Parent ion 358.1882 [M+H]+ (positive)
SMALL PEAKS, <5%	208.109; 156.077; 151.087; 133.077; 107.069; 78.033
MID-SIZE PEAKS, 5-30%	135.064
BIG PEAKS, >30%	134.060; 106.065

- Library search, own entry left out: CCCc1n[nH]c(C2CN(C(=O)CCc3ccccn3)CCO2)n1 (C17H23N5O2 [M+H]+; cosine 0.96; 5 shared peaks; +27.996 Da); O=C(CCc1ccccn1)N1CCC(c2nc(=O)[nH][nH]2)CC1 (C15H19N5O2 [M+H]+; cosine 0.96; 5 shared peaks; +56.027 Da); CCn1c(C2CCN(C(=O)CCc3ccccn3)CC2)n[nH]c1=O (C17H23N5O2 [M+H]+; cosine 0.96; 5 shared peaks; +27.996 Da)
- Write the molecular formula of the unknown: C18H23N5O3
- Key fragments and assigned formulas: 208.109 C10H14N3O2+, 134.060 C8H8NO+, 106.065 C7H8N+
- What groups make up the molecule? amide; pyridine; pyrrolidine; pyrimidine
- Structure, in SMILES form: Cn1c(N2CCC(NC(=O)CCc3ccccn3)C2)cc(=O)n(C)c1=O
- Instrument: Bruker timsTOF Pro 2
- CE: 40 eV
- CCS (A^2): 180.0
